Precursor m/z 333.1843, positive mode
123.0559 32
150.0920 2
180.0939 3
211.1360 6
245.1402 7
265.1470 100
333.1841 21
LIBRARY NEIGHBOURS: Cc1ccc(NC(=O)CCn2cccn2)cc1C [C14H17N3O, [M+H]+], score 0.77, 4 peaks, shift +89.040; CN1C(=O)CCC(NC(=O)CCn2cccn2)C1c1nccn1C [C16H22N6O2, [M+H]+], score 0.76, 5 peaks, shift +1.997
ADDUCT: [M+H]+
FORMULA: C16H21FN6O
SMILES: CN(CC1CC(F)CN1c1cccnn1)C(=O)CCn1cccn1
NAME: N-{[(2S,4S)-4-fluoro-1-(pyridazin-3-yl)pyrrolidin-2-yl]methyl}-N-methyl-3-(1H-pyrazol-1-yl)propanamide
INSTRUMENT: Bruker timsTOF Pro 2
COLLISION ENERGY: 20 eV
CCS: 171.4
